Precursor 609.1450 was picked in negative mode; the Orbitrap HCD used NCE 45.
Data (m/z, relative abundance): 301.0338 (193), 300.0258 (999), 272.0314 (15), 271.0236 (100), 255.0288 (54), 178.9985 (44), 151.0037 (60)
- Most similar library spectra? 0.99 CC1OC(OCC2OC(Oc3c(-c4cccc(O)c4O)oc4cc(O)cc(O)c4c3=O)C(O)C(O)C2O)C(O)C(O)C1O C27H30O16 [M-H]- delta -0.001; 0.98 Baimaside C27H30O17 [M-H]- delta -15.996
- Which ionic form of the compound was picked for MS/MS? [M-H]-
- Which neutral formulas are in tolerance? C27H30O16 (-1.8 ppm), C15H33Cl2F4N10O3PS (+2.3 ppm), C34H27ClN2O7 (+2.6 ppm), C16H29ClF2N10O9S (+4.3 ppm); 505 CHNOPSFCl formulas within 5 ppm
- Which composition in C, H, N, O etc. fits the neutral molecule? C27H30O16
- What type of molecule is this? Phenylpropanoids and polyketides > Flavonoids > Flavonoid glycosides
- SMILES: CC1OC(OCC2OC(Oc3c(-c4ccc(O)c(O)c4)oc4cc(O)cc(O)c4c3=O)C(O)C(O)C2O)C(O)C(O)C1O
- Biological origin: Hypericum perforatum, Styphnolobium japonicum, Vitis vinifera, Ginkgo biloba and others
